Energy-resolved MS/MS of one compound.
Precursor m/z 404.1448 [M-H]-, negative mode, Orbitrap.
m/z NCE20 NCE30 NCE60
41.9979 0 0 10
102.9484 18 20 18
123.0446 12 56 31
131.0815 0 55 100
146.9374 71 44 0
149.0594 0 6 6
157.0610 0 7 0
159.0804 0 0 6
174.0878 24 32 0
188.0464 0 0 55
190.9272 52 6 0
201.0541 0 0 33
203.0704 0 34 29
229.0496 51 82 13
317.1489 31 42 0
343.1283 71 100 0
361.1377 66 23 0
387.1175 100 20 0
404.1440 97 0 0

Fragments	387.1175 C19H19N2O7-; 361.1377 C18H21N2O6-; 343.1283 C18H19N2O5-; 317.1489 C17H21N2O4-; 229.0496 C13H9O4-; 203.0704 C12H11O3-; 174.0878 C6H12N3O3-; 41.9979 CNO-
Formula	C19H23N3O7
Smiles	Cc1cc(O)c2c(C)c(CC(=O)NC(CCCNC(N)=O)C(=O)O)c(=O)oc2c1
Name	EiM07-28518
